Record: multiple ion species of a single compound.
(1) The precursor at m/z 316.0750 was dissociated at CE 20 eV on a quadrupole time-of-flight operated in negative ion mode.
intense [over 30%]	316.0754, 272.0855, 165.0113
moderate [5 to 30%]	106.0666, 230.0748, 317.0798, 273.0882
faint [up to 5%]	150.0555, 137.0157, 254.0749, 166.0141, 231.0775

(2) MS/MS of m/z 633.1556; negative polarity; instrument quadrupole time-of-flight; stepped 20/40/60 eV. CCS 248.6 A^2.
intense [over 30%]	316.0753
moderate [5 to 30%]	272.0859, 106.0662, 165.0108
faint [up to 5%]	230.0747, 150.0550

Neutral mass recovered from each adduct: 317.0823 from 316.0750 as [M-H]-, 317.0814 from 633.1556 as [2M-H]-.
Give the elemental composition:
C17H16ClNO3
Assign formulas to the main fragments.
from the [M-H]- precursor, 272.0855 C16H15ClNO-, 230.0748 C14H13ClN-, 165.0113 C9H6ClO-, 150.0555 C8H8NO2-, 106.0666 C7H8N-
SMILES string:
Cc1ccc(C(=O)O)cc1NC(=O)CCc1cccc(Cl)c1
